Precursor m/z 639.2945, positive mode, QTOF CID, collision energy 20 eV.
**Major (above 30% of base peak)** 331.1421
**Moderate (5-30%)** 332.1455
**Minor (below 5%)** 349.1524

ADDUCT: [2M+Na]+
NEUTRAL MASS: 308.1525
FORMULA: C19H20N2O2
FRAGMENTS: 331.1421 C19H20N2NaO2+
